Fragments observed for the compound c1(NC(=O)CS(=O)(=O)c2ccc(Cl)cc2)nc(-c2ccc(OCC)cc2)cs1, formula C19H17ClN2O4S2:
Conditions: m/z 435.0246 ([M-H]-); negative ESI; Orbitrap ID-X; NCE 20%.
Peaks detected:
#Product m/z	Abund	label
188.9773	100
214.9566	12	C8H4ClO3S-
194.0184	9
435.0238	8	C19H16ClN2O4S2-
195.0216	7
193.0973	3
194.1004	3
